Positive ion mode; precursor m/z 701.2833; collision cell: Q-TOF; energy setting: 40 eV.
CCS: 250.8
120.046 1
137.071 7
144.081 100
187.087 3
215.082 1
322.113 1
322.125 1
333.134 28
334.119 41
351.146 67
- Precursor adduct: [2M+H]+
- Predicted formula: C19H18N4O3
- The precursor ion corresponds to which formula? C38H37N8O6+
- Structure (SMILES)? NC(=O)c1ccc(NC(=O)C(=O)NCCc2c[nH]c3ccccc23)cc1
